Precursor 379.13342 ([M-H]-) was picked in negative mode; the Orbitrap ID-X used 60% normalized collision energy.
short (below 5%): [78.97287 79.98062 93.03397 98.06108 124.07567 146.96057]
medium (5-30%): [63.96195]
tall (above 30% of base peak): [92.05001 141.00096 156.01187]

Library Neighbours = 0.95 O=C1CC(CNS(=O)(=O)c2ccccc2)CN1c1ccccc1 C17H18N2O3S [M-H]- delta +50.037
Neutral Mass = 380.1406
Candidate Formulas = C18H24N2O5S (+0.3 ppm), C12H22F5N4O2P (+1.7 ppm), C24H19F3O (+5.0 ppm); 65 CHNOPSFCl formulas within 5 ppm
Formula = C18H24N2O5S
Smiles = C=CCC(C)NC(=O)C1CCN(S(=O)(=O)c2ccc(C(=O)O)cc2)CC1
